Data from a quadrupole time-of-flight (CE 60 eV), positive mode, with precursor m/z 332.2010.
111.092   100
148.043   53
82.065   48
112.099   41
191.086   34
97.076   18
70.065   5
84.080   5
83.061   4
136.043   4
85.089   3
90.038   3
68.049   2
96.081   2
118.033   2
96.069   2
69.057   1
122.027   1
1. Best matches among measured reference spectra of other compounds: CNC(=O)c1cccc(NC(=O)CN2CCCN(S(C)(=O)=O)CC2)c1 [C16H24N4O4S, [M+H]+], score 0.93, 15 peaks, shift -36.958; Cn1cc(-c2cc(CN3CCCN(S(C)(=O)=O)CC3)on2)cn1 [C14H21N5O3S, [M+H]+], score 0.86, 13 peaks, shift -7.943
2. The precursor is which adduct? [M+H]+
3. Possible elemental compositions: C15H26F5NO (+0.8 ppm), C15H29N3O3S (+2.3 ppm), C20H26FNO2 (-3.1 ppm), C12H27F2N3O5 (+5.6 ppm), C16H30NO4P (+7.5 ppm); 22 CHNOPSFCl formulas within 10 ppm
4. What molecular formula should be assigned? C15H29N3O3S
5. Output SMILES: CC1CCCCC1NC(=O)CN1CCCN(S(C)(=O)=O)CC1
